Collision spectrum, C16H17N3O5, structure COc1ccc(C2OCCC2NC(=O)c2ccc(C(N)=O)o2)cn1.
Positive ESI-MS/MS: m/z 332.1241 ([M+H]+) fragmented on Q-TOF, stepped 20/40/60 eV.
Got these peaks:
strong (>30%): 138.0193 [C6H4NO3+] 314.1143 [C16H16N3O4+] 332.1250 [C16H18N3O5+]
medium (5-30%): 95.0134 [C5H3O2+] 122.0608 [C7H8NO+] 150.0556 [C8H8NO2+] 178.0875 [C10H12NO2+] 302.1144 [C15H16N3O4+]
weak (<5%): 134.0609 [C8H8NO+] 145.0528 [C9H7NO+] 160.0764 [C10H10NO+] 217.0622 232.0849 242.0821 [C14H12NO3+] 297.0881 [C16H13N2O4+]
